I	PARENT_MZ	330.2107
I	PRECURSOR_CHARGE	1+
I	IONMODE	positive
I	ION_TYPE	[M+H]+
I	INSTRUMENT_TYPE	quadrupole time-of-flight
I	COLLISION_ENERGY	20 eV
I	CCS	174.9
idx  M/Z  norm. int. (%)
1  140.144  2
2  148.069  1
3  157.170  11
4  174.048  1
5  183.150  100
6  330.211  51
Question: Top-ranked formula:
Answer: C15H25F2N5O
Question: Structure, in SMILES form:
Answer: CN1CCCC(C)(C)C1CNC(=O)NCc1nccn1C(F)F
Question: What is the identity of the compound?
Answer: 3-{[1-(difluoromethyl)-1H-imidazol-2-yl]methyl}-1-[(1,3,3-trimethylpiperidin-2-yl)methyl]urea
